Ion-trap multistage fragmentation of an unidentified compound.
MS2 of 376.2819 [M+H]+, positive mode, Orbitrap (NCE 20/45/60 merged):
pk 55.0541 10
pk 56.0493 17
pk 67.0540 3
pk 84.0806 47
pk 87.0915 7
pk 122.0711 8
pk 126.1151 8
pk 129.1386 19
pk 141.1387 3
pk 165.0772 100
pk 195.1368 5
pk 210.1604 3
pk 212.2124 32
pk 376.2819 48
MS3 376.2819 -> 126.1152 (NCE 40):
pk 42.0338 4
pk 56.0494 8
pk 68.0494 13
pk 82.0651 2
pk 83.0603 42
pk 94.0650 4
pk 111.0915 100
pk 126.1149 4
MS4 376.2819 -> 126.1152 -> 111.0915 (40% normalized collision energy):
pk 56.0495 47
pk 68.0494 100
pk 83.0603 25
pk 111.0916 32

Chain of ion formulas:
C19H34N7O+ -(C12H20N5O)-> C7H14N2+ -(CH3)-> C6H11N2+
FORMULA: C19H33N7O
SMILES: CC(C)N1CCN(C2CCN(C(=O)NC3CCc4ncnn4C3)CC2)CC1
